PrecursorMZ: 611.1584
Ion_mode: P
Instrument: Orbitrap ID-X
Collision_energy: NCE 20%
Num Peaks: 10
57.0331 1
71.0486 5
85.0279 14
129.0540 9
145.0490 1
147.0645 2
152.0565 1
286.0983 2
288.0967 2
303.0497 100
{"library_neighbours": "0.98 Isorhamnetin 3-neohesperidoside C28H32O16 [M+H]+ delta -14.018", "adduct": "[M+H]+", "candidate_formulas": "C27H27ClN8O5S (-0.4 ppm), C20H26F4N10O4S2 (-0.8 ppm), C25H33Cl2F5O7 (-2.0 ppm), C27H30O16 (-3.7 ppm), C23H22F4N10O4S (+4.7 ppm); 505 CHNOPSFCl formulas within 5 ppm", "formula": "C27H30O16", "precursor_ion": "C27H31O16+", "np_class": "Shikimates and Phenylpropanoids / Flavonoids", "groups": "phenol; alcohol; glycoside; benzene ring", "name": "RUTIN", "smiles": "CC1OC(OCC2OC(Oc3c(-c4ccc(O)c(O)c4)oc4cc(O)cc(O)c4c3=O)C(O)C(O)C2O)C(O)C(O)C1O"}
